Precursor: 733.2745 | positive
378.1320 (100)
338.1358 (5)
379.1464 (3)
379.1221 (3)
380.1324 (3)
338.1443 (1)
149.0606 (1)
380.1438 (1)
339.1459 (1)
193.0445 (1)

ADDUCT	[2M+Na]+
FORMULA	C20H21NO5
SMILES	COc1cc(C(=O)N2CCc3ccccc3C2CO)cc2c1OCCO2
INSTRUMENT	Bruker timsTOF Pro 2
COLLISION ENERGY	60 eV
CCS	272.5
